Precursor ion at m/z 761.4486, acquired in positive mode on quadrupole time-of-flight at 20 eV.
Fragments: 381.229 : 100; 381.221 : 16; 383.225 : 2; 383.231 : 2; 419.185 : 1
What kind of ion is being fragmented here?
[2M+H]+
Anyone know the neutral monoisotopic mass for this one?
380.2212
From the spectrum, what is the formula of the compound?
C22H28N4O2
Fragment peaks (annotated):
381.229 C22H29N4O2+
